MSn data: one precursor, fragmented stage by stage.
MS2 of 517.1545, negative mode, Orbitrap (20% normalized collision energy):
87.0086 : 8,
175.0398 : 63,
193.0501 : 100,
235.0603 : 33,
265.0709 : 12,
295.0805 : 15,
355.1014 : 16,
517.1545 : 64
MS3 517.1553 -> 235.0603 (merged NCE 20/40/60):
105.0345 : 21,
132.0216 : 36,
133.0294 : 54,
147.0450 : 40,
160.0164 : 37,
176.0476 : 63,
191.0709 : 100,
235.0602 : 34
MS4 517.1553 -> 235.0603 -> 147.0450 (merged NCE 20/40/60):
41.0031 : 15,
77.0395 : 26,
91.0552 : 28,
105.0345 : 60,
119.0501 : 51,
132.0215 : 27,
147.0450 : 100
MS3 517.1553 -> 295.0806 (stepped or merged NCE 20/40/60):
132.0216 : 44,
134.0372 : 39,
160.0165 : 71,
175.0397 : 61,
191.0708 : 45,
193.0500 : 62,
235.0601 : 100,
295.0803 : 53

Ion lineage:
C22H29O14- -(C10H18O9)-> C12H11O5- -(C3H4O3)-> C9H7O2-
C22H29O14- -(C8H14O7)-> C14H15O7-
Adduct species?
[M-H]-
Formula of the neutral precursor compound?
C22H30O14
What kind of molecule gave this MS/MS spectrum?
Cinnamic acids and derivatives / Hydroxycinnamic acids and derivatives
NP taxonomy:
Shikimates and Phenylpropanoids > Phenylpropanoids (C6-C3)
Proposed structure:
C(=Cc1ccc(O)c(OC)c1)C(=O)OCC1OC(OC2(CO)OC(CO)C(O)C2O)C(O)C(O)C1O
Compound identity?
Arillatose B
Known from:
Beta vulgaris
